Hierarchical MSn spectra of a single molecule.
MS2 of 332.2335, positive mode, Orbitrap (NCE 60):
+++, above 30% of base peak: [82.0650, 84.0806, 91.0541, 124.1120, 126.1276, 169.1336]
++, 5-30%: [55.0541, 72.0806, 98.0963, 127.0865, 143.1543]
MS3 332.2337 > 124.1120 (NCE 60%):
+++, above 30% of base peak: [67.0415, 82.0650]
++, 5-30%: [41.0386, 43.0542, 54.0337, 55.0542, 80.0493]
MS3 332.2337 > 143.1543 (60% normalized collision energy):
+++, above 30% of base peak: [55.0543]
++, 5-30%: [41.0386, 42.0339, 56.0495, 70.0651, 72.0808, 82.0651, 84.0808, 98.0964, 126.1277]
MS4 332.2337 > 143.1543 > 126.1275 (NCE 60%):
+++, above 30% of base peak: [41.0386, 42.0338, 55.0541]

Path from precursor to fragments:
C19H30N3O2+ -(C11H16N2O2)-> C8H14N+
C19H30N3O2+ -(C11H11NO2)-> C8H19N2+ -(H3N)-> C8H16N+
- What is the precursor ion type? [M+H]+
- Composition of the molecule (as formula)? C19H29N3O2
- Report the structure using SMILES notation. CCCN1CCC(CNC(=O)NC(C)C2COc3ccccc32)C1
